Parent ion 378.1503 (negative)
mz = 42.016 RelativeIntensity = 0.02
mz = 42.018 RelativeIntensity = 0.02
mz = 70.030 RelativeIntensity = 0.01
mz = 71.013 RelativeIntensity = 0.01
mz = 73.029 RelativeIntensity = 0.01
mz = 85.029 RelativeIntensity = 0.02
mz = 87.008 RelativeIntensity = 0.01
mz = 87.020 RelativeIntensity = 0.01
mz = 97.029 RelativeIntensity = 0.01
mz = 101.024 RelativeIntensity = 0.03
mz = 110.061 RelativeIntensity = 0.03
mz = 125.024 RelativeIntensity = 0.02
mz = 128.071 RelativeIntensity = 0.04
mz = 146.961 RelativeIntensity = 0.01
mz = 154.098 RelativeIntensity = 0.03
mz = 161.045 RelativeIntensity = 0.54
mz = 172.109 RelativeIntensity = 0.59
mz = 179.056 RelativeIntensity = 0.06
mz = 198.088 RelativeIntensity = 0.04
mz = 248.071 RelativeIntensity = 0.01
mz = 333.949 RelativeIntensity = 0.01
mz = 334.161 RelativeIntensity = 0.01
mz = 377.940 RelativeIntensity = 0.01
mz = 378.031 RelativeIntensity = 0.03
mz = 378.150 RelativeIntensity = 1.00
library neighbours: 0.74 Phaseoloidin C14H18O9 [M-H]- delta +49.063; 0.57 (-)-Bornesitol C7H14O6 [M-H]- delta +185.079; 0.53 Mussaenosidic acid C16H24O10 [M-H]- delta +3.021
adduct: [M-H]-
candidate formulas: C26H21NO2 (+0.9 ppm), C14H25N3O9 (-4.0 ppm), C14H29F3NO3PS (+4.7 ppm); 43 CHNOPSFCl formulas within 5 ppm
formula: C14H25N3O9
precursor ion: C14H24N3O9-
fragments: 198.088 C8H12N3O3-, 179.056 C6H11O6-, 172.109 C7H14N3O2-, 161.045 C6H9O5-, 128.071 C6H10NO2-
groups: carboxylic acid; alcohol; primary amine
name: Kasuminl
smiles: CC1OC(OC2C(O)C(O)C(O)C(O)C2O)C(N)CC1N=C(N)C(=O)O
reported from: Streptomyces kasugaensis, Streptomyces celluloflavus
instrument: Orbitrap ID-X
collision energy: NCE 20
